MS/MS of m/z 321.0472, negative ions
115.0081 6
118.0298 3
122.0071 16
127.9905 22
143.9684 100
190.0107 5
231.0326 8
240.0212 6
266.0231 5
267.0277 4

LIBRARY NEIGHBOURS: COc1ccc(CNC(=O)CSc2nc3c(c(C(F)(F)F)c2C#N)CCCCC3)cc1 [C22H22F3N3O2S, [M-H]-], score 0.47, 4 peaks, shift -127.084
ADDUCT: [M-H]-
CANDIDATE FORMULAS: C15H15ClN2O2S (+0.6 ppm), C23H11Cl (-1.4 ppm), C8H6F4N8O2 (-1.6 ppm), C13H17ClFO4P (+2.4 ppm); 98 CHNOPSFCl formulas within 10 ppm
FORMULA: C15H15ClN2O2S
SMILES: n1cc(Cl)ccc1SCC(=O)NCc1cccc(OC)c1
INSTRUMENT: Bruker timsTOF Pro 2
COLLISION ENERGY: 60 eV
CCS: 172.7
